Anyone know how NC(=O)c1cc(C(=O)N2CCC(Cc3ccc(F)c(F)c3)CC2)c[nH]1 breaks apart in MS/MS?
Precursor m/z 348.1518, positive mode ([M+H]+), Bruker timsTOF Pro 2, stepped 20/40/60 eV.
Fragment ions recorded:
strong (>30%): 120.0083 [C6H2NO2+] 331.1257 [C18H17F2N2O2+] 348.1523 [C18H20F2N3O2+] 127.0358 [C7H5F2+]
medium (5-30%): 92.0134 [C5H2NO+] 153.0511 [C9H7F2+]
weak (<5%): 238.1028
